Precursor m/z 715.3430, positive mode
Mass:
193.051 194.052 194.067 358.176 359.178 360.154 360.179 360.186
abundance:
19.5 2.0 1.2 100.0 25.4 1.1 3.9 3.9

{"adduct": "[2M+H]+", "neutral_mass": "357.1689", "formula": "C19H23N3O4", "fragments": "358.176 C19H24N3O4+", "rdbe": "10", "instrument": "Bruker timsTOF Pro 2", "collision_energy": "40 eV", "ccs": "267.0"}
